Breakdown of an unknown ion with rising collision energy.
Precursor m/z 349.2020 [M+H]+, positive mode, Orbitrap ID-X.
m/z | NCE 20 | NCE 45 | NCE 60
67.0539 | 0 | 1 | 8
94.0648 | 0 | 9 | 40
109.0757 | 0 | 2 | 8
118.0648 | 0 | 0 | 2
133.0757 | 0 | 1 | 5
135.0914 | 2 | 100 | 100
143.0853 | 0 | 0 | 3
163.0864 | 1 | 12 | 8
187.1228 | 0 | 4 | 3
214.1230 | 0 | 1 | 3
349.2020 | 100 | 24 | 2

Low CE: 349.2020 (C21H25N4O+) most intense. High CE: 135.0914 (C8H11N2+) most intense.
FRAGMENTS: 163.0864 C9H11N2O+; 135.0914 C8H11N2+; 94.0648 C6H8N+
FORMULA: C21H24N4O
SMILES: Cc1nc2c([nH]1)CC(C(=O)N1CCC(C#N)(c3ccccc3)CC1)CC2
